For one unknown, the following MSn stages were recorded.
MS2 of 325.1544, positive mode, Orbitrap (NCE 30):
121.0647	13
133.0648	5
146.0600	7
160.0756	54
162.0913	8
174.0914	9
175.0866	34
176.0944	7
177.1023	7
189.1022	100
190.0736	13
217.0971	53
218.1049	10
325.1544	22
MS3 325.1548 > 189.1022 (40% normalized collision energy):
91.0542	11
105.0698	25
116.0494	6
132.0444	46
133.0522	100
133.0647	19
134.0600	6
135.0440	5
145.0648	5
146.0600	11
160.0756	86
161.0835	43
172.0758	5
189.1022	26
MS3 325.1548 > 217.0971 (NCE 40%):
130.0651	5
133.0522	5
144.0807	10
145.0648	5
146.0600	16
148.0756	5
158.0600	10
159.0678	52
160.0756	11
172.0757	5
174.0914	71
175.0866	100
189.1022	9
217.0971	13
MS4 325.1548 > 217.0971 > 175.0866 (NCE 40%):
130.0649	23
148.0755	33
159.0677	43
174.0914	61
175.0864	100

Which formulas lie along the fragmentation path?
C19H21N2O3+ -(C8H8O2)-> C11H13N2O+
C19H21N2O3+ -(C7H8O)-> C12H13N2O2+ -(C2H2O)-> C10H11N2O+
Q: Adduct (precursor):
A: [M+H]+
Q: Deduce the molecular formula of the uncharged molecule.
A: C19H20N2O3
Q: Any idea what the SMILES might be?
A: Cc1ccc(OCC(=O)NN=C2CCOc3c(C)cccc32)cc1
